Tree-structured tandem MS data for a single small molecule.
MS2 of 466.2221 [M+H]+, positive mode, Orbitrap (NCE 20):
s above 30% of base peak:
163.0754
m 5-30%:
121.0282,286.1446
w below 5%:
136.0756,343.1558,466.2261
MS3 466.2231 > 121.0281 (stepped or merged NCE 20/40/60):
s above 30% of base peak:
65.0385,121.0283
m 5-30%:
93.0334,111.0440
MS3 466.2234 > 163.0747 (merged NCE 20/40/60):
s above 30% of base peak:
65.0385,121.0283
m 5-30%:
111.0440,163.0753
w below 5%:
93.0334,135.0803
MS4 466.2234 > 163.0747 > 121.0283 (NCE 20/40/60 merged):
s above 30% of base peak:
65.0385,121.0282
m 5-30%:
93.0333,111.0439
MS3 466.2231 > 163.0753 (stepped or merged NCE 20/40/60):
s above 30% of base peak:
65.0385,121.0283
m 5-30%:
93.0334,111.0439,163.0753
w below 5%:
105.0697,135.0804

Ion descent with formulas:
C27H32NO6+ -(C20H27NO4)-> C7H5O2+
C27H32NO6+ -(C17H21NO4)-> C10H11O2+ -(C3H6)-> C7H5O2+
formula: C27H31NO6
smiles: c1cc(N(CC(O)COc2ccc(OC)cc2)C(=O)c2ccc(OC(C)C)cc2)ccc1OC
